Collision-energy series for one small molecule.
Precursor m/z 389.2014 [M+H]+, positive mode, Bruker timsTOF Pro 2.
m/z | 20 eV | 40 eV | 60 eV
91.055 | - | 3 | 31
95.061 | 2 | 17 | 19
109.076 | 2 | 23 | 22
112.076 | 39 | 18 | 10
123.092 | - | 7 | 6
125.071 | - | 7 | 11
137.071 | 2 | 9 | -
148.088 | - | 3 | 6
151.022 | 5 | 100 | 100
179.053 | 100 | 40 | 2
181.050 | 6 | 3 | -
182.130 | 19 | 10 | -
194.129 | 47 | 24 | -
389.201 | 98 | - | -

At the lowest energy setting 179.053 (C10H11OS+) is the base peak; at the highest, 151.022 (C8H7OS+) is.
FORMULA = C20H28N4O2S
SMILES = CCSCc1ccccc1C(=O)NCC1OCCN(C)C1c1cnn(C)c1
